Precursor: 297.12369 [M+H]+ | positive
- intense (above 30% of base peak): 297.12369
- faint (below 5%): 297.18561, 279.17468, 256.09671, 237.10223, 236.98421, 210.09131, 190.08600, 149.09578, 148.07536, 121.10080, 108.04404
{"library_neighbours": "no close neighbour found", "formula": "C17H16N2O3", "class": "Phenols / 1-hydroxy-4-unsubstituted benzenoids", "smiles": "Cc1noc(C)c1-c1cc(O)cc(C(O)c2cccnc2)c1", "name": "OXFBD04", "instrument": "Orbitrap ID-X", "collision_energy": "NCE 20%"}
